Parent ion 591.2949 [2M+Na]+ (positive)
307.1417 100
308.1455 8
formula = C17H20N2O2
instrument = Bruker timsTOF Pro 2
collision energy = 20/40/60 eV combined
ccs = 226.6
